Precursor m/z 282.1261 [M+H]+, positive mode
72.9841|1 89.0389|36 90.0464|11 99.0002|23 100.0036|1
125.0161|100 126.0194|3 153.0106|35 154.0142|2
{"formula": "C15H20ClNO2", "fragments": "153.0106 C8H6ClO+; 125.0161 C7H6Cl+; 89.0389 C7H5+", "diagnostic_ions": "125.0161 = chlorobenzyl", "smiles": "Cc1ccc(C(=O)N2CC(CO)CCC2C)c(Cl)c1", "instrument": "Bruker timsTOF Pro 2", "collision_energy": "60 eV", "ccs": "238.9"}
